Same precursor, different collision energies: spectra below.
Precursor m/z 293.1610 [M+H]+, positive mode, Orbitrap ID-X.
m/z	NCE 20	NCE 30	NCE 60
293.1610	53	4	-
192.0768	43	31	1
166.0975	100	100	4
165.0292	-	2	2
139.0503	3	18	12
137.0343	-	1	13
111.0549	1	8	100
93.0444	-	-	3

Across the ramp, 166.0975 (C8H12N3O+) is the base peak at the low end and 111.0549 (C5H7N2O+) at the high end.
FORMULA: C14H20N4O3
SMILES: CN(C)C(=O)c1cc(NC(=O)NC2(C)CCOC2)ccn1
